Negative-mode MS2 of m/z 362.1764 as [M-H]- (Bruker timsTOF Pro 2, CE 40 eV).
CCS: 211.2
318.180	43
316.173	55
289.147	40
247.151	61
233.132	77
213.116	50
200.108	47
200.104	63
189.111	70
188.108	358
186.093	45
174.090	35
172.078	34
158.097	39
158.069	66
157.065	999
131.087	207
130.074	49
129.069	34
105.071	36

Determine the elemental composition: C23H25NO3
Best-matching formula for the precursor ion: C23H24NO3-
Main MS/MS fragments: 188.108 C12H14NO-; 157.065 C11H9O-; 131.087 C10H11-
Substructure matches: carboxylic acid; amide; benzene ring; piperidine
Can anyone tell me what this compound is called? 1-[2-(2-methylphenyl)cyclopropanecarbonyl]-4-phenylpiperidine-4-carboxylic acid
Elucidated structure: Cc1ccccc1C1CC1C(=O)N1CCC(C(=O)O)(c2ccccc2)CC1
